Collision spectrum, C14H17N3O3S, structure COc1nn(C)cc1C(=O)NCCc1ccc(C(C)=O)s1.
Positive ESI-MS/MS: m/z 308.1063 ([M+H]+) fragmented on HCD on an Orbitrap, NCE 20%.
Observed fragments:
strong (> 30 %) | 139.0501 [C6H7N2O2+]	153.0367 [C8H9OS+]	156.0766 [C6H10N3O2+]
medium (5–30 %) | 113.0708 [C5H9N2O+]	266.0957 [C12H16N3O2S+]	308.1064 [C14H18N3O3S+]
